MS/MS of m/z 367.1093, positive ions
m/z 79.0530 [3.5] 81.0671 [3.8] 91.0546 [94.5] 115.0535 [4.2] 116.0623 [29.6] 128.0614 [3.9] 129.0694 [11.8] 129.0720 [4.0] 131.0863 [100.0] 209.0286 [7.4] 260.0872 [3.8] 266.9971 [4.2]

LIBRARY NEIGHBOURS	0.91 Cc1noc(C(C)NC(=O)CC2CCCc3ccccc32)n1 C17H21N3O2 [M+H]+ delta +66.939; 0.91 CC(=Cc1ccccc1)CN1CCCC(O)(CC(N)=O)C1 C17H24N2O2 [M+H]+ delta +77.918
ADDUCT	[M+Na]+
NEUTRAL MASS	344.1195
FORMULA	C18H20N2O3S
FRAGMENTS	131.0863 C10H11+, 129.0694 C10H9+, 128.0614 C10H8+, 116.0623 C9H8+, 115.0535 C9H7+, 91.0546 C7H7+
DIAGNOSTIC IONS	91.0546 = benzyl/tropylium
GROUPS	amide, aniline nitrogen, sulfonamide, benzene ring
SMILES	CS(=O)(=O)Nc1ccccc1C(=O)NC1CCCc2ccccc21
NAME	2-methanesulfonamido-N-(1,2,3,4-tetrahydronaphthalen-1-yl)benzamide
INSTRUMENT	Bruker timsTOF Pro 2
COLLISION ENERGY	60 eV
CCS	174.8
